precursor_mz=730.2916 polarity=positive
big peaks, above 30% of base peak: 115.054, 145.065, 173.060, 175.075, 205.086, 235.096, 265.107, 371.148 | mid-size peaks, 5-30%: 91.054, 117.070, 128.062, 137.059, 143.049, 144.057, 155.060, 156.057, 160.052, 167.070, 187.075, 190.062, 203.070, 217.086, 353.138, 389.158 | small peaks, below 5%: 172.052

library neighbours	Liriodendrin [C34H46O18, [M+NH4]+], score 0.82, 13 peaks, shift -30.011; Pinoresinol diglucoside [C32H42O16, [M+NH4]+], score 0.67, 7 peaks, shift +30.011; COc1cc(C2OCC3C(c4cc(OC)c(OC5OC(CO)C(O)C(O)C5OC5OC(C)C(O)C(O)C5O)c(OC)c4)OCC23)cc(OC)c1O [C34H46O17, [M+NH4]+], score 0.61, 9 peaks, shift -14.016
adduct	[M+NH4]+
neutral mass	712.2578
formula	C33H44O17
fragments	371.148 C21H23O6+, 265.107 C14H17O5+, 235.096 C13H15O4+, 205.086 C12H13O3+, 175.075 C11H11O2+, 173.060 C11H9O2+, 145.065 C10H9O+, 115.054 C9H7+
class	Lignans, neolignans and related compounds > Lignan glycosides
np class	Shikimates and Phenylpropanoids / Lignans / Furofuranoid lignans
smiles	COc1cc(C2OCC3C(c4cc(OC)c(OC5OC(CO)C(O)C(O)C5O)c(OC)c4)OCC23)ccc1OC1OC(CO)C(O)C(O)C1O
name	(+)-Medioresinol Di-O-
instrument	Orbitrap ID-X, MSn scans merged into one pseudo-MS2
collision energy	stepped or merged NCE 15/20/40/60
